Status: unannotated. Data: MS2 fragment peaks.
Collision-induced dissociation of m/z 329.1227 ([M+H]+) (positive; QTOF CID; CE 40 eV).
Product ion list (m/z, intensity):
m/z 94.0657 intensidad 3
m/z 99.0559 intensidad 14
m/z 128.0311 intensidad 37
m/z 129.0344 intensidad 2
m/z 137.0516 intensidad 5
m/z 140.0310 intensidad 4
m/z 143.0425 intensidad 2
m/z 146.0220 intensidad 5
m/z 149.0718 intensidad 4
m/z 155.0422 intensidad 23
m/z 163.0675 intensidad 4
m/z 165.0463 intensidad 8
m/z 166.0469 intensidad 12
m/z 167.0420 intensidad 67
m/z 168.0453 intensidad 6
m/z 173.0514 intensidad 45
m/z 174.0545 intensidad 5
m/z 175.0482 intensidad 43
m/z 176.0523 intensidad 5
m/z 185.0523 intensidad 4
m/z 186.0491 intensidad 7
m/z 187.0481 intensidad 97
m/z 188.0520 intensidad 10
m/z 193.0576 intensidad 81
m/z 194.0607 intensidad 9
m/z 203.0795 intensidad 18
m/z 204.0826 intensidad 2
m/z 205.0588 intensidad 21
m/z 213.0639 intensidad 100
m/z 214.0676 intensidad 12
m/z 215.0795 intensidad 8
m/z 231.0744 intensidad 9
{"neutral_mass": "328.1147", "fragments": "213.0639 C10H8F3N2+; 193.0576 C10H7F2N2+; 187.0481 C8H6F3N2+", "formula": "C14H15F3N4O2", "groups": "alcohol; pyridine; pyrrolidine; pyrazole; trifluoromethyl", "name": "(3R,4R)-4-[(1-methyl-1H-pyrazol-4-yl)oxy]-1-[3-(trifluoromethyl)pyridin-2-yl]pyrrolidin-3-ol", "smiles": "Cn1cc(OC2CN(c3ncccc3C(F)(F)F)CC2O)cn1"}
